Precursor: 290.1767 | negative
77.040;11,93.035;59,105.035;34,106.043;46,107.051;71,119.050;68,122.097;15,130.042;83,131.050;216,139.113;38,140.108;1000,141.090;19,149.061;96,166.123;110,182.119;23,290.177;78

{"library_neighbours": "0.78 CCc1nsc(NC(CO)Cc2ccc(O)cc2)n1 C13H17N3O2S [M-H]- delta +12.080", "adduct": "[M-H]-", "candidate_formulas": "C10H25N7OS (-0.5 ppm), C17H25NO3 (+1.8 ppm), C11H26N5O2P (+5.4 ppm), C15H22FN5 (-6.7 ppm), C10H22FN7O2 (+7.1 ppm); 9 CHNOPSFCl formulas within 10 ppm", "formula": "C17H25NO3", "smiles": "O=C(NC(CO)Cc1ccc(O)cc1)C1CCCCCC1", "instrument": "Bruker timsTOF Pro 2", "collision_energy": "40 eV", "ccs": "173.7"}
